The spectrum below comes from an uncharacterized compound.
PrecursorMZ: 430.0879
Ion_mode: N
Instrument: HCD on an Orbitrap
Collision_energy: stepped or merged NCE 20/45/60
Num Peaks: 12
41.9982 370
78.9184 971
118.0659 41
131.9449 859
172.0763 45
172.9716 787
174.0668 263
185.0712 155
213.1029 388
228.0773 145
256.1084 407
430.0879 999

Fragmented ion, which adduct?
[M-H]-
What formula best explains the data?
C19H22BrN5O2
In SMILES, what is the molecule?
CC(=NNC(=O)c1c(Br)c(C)nn1C)c1cccc(NC(=O)C2CCC2)c1
